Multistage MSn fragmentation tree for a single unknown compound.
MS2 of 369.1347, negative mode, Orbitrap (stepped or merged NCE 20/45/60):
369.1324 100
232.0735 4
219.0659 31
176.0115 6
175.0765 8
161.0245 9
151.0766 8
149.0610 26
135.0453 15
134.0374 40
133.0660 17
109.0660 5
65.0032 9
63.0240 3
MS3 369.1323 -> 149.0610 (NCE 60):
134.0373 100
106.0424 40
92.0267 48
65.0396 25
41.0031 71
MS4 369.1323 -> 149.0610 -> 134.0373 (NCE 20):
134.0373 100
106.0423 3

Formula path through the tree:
C21H21O6- -(C12H12O4)-> C9H9O2- -(CH3)-> C8H6O2-
Adduct: [M-H]-
Formula: C21H22O6
Np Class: Shikimates and Phenylpropanoids; Flavonoids; Flavanones
Smiles: COc1cc(C2CC(=O)c3c(cc(O)c(CC=C(C)C)c3O)O2)ccc1O
Name: 5,7-dihydroxy-2-(4-hydroxy-3-methoxyphenyl)-6-(3-methylbut-2-enyl)-2,3-dihydrochromen-4-one
Reported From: Paulownia tomentosa
